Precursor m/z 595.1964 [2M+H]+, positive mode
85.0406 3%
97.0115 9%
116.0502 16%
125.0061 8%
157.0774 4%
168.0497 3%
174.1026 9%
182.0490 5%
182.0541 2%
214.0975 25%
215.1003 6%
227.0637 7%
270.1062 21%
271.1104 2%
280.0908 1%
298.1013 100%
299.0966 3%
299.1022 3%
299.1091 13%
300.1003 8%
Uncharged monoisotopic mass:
297.0936
What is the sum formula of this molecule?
C16H15N3OS
Composition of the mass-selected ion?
C32H31N6O2S2+
Exercise: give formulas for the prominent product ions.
298.1013 C16H16N3OS+; 270.1062 C15H16N3S+; 214.0975 C12H12N3O+
What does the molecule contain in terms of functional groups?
lactam, tertiary amine, nitrile, benzene ring, piperazine, thiophene
Give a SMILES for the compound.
N#Cc1cccc(CN2CCNC(=O)C2c2cccs2)c1
Instrument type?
Bruker timsTOF Pro 2
Collision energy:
stepped 20/40/60 eV
Collision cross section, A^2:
224.7
